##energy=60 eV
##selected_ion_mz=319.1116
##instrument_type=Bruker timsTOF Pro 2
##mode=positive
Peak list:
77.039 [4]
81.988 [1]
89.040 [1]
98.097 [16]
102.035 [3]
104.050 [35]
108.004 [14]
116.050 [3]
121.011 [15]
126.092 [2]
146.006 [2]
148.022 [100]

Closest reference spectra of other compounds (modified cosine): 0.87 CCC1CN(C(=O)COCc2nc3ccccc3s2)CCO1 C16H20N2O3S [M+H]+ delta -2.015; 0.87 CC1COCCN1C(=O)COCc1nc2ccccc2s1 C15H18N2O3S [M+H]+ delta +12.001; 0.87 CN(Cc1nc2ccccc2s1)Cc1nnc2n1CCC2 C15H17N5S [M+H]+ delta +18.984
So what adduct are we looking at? [M+H]+
Proposed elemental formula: C16H18N2O3S
Can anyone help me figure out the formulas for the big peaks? 148.022 C8H6NS+; 98.097 C6H12N+; 77.039 C6H5+
Which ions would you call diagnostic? 77.039 = phenyl
Hydrogen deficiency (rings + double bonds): 9
Best-matching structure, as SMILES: O=C(CN1CCCCCC1=O)OCc1nc2ccccc2s1
